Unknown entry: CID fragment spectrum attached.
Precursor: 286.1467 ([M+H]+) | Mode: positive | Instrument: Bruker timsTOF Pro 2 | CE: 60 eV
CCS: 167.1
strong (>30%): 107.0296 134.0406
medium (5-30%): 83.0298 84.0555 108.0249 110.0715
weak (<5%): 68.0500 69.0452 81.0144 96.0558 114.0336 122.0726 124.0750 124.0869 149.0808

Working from [M+H]+: M = 286.1467 - 1.0073 = 285.1394 Da.
Only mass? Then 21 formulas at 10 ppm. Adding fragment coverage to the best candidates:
C15H16FN5 +1.6 ppm, 99%
C8H24N5O2PS +2.1 ppm, 53%
C12H17F2N5O -2.4 ppm, 99%
C14H21ClFN3 -4.8 ppm, 58%
Result: C15H16FN5 (+1.6 ppm, RDBE 10). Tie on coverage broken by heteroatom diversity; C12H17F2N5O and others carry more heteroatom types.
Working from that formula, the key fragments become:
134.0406 C8H5FN+, loss of C7H12N4
124.0869 C6H10N3+, loss of C9H7FN2
110.0715 C5H8N3+, loss of C10H9FN2
107.0296 C7H4F+, loss of C8H13N5
84.0555 C3H6N3+, loss of C12H11FN2
Substructure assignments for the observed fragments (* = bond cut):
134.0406 *Cc1cc(C#N)ccc1F
107.0296 *Cc1cc(*)ccc1F
84.0555 *c1n[nH]c(C)n1
The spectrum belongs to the C15H16FN5 compound Cc1nc(C2CCN(Cc3cc(C#N)ccc3F)C2)n[nH]1.
